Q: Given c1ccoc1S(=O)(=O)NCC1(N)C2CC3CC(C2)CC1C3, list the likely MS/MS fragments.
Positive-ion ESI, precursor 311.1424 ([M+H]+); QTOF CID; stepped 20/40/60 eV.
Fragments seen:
>30%:
130.980 [C4H3O3S+],230.155,294.117 [C15H20NO3S+]
5-30%:
91.055,160.007 [C5H6NO3S+],162.128 [C11H16N+],163.136 [C11H17N+],311.143 [C15H23N2O3S+]
CCS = 170.9
